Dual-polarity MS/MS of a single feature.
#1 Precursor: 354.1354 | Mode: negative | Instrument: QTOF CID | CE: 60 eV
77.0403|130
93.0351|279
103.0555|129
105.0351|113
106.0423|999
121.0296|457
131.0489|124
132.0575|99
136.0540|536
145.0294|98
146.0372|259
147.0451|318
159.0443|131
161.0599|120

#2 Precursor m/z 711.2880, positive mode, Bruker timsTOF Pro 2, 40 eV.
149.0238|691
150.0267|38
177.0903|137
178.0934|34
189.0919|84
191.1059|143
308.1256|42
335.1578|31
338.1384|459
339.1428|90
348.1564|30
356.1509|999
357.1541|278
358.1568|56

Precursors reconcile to 355.1427 from 354.1354 as [M-H]-; 355.1404 from 711.2880 as [2M+H]+.
Q: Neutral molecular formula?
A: C20H21NO5
Q: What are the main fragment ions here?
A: from the [M-H]- precursor, 147.0451 C9H7O2-, 136.0540 C8H8O2-, 121.0296 C7H5O2-, 106.0423 C7H6O-, 93.0351 C6H5O-
Q: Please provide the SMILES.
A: COc1cc(CC2CN(C(=O)c3cccc(C(=O)O)c3)C2)cc(OC)c1
